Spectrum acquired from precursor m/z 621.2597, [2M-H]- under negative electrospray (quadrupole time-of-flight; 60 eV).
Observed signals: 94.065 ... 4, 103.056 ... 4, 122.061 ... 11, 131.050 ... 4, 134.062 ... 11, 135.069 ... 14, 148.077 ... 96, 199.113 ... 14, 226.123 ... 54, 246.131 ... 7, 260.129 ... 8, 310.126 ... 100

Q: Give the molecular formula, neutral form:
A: C16H19F2NO3
Q: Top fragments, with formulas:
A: 310.126 C16H18F2NO3-; 226.123 C15H16NO-; 199.113 C14H15O-; 148.077 C9H10NO-; 135.069 C8H9NO-
Q: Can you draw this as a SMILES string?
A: CC1(C)C(CNC(=O)CCc2ccc(C(=O)O)cc2)C1(F)F
